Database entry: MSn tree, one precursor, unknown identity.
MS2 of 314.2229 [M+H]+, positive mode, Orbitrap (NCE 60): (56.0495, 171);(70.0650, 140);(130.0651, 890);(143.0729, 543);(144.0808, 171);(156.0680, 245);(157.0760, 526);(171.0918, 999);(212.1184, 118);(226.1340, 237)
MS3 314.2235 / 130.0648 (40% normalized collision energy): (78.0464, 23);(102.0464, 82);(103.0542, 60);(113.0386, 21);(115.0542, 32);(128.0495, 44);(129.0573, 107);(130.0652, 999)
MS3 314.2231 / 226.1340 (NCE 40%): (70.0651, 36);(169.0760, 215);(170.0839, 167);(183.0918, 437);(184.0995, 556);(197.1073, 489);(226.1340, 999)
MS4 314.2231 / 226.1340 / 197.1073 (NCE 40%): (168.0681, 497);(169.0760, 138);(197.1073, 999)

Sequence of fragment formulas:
C19H28N3O+, minus C10H20N2O gives C9H8N+
C19H28N3O+, minus C5H12O gives C14H16N3+, minus CH3N gives C13H13N2+
FORMULA: C19H27N3O
NAME: 3,3-dimethyl-1-[4-(quinolin-4-yl)piperazin-1-yl]butan-2-ol
SMILES: CC(C)(C)C(O)CN1CCN(c2ccnc3ccccc23)CC1
